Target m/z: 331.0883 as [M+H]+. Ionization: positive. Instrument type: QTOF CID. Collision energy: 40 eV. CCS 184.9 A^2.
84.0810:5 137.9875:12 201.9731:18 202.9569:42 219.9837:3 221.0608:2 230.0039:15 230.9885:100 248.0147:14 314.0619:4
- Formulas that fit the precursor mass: C14H19ClN2O3S (+1.6 ppm), C20H11FN2O2 (+1.7 ppm), C8H14F3N6O3P (-2.1 ppm), C12H10N8O4 (-4.5 ppm), C9H19N2O9P (-5.4 ppm); 84 CHNOPSFCl formulas within 10 ppm
- What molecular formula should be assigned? C14H19ClN2O3S
- Peak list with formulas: 230.9885 C9H8ClO3S+, 202.9569 C7H4ClO3S+, 201.9731 C7H5ClNO2S+
- What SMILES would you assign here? CCS(=O)(=O)c1ccc(Cl)c(C(=O)NC(CN)C2CC2)c1
